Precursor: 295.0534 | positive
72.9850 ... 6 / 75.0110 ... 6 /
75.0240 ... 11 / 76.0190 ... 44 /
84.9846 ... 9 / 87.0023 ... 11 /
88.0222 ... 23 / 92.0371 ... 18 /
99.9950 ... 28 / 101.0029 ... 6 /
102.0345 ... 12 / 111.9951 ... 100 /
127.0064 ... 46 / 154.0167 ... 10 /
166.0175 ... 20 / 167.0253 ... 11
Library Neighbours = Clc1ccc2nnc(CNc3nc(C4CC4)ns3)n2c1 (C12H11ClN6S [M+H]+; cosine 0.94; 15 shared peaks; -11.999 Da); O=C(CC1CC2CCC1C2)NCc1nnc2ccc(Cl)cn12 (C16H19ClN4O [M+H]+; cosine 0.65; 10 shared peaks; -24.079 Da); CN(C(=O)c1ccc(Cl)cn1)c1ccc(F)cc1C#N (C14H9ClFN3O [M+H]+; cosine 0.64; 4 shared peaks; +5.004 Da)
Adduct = [M+H]+
Formula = C11H11ClN6S
Fragments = 154.0167 C6H5ClN3+; 87.0023 C2H3N2S+
Smiles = C(C)c1nsc(NCc2nnc3ccc(Cl)cn23)n1
Instrument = Bruker timsTOF Pro 2
Collision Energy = 60 eV
Ccs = 164.2
